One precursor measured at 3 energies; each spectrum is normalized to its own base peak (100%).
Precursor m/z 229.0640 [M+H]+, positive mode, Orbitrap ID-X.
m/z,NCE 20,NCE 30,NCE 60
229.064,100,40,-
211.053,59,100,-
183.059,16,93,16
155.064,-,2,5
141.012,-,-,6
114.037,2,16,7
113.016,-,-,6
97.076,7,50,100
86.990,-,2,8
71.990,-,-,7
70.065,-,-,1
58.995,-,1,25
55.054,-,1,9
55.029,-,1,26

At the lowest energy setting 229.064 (C9H13N2O3S+) is the base peak; at the highest, 97.076 (C5H9N2+) is.
formula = C9H12N2O3S
smiles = O=C(O)CC1SC(N2CCCC2)=NC1=O
